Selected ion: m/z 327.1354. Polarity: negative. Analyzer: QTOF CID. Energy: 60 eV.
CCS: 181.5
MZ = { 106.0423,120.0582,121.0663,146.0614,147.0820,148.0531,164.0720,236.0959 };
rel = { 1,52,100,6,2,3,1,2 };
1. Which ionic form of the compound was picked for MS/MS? [M-H]-
2. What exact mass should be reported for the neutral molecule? 328.1423
3. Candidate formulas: C18H20N2O4 (+1.1 ppm), C13H23F3N2O2S (-1.7 ppm), C8H19ClF2N10 (-7.3 ppm), C18H21ClN4 (-8.5 ppm); 52 CHNOPSFCl formulas within 10 ppm
4. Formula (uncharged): C18H20N2O4
5. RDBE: 10
6. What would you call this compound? 2-(2,6-dimethyl-4-{[1-(pyridin-3-yl)ethyl]carbamoyl}phenoxy)acetic acid
7. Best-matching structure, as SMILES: c1c(C(=O)NC(C)c2cccnc2)cc(C)c(OCC(=O)O)c1C
